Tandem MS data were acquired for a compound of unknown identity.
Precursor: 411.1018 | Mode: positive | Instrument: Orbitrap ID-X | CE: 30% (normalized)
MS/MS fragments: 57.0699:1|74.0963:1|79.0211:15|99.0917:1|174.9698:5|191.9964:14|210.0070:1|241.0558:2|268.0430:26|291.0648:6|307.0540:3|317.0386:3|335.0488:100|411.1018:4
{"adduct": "[M+H]+", "formula": "C21H18N2O5S", "name": "2-methoxyethyl 2-amino-5-oxo-4-(3-pyridinyl)-4H,5H-thiochromeno[4,3-b]pyran-3-carboxylate", "smiles": "COCCOC(=O)C1=C(N)Oc2c(c(=O)sc3ccccc23)C1c1cccnc1"}
